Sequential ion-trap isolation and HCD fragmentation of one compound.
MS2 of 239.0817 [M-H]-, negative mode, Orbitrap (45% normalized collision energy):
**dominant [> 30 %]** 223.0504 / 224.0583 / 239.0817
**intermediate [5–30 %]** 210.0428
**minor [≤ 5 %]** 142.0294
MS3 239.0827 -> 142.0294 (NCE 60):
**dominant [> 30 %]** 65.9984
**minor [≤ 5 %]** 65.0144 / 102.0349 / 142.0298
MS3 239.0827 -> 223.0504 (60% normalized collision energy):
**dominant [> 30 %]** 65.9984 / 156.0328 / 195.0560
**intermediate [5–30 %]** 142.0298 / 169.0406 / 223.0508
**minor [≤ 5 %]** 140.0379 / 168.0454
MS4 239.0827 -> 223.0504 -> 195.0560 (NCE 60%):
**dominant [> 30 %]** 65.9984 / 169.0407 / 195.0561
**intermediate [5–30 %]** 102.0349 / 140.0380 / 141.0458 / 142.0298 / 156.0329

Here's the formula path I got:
C14H11N2O2- -(CH4)-> C13H7N2O2- -(CO)-> C12H7N2O-
{"formula": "C14H12N2O2", "smiles": "CC(C)c1nc2c([nH]1)C(=O)C(=O)c1ccccc1-2"}
